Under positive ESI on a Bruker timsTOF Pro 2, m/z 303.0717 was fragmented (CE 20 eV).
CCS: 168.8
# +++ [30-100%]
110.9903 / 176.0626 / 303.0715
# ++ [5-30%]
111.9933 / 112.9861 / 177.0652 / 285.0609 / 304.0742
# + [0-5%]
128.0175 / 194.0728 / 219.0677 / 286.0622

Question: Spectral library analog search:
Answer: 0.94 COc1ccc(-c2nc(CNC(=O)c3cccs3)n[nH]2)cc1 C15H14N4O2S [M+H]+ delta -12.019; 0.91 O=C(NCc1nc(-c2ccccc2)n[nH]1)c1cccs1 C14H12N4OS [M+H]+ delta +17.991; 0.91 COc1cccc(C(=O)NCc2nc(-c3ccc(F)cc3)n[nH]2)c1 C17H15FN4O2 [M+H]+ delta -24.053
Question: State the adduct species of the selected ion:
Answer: [M+H]+
Question: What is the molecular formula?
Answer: C14H11FN4OS
Question: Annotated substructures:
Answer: amide, benzene ring, thiophene, aryl fluoride
Question: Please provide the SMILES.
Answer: O=C(NCc1nc(-c2ccc(F)cc2)n[nH]1)c1cccs1
Question: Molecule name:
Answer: N-{[3-(4-fluorophenyl)-1H-1,2,4-triazol-5-yl]methyl}thiophene-2-carboxamide
